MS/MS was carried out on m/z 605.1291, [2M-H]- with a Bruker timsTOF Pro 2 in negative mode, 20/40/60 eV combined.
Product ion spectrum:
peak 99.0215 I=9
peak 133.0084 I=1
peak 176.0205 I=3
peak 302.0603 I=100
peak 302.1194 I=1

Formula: C14H13N3O3S
Precursor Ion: C28H25N6O6S2-
Groups: amide; imide; urea; benzene ring; thiophene
Name: N-[2-(2,5-dioxoimidazolidin-1-yl)ethyl]-1-benzothiophene-3-carboxamide
Smiles: O=C(NCCN1C(=O)CNC1=O)c1csc2ccccc12
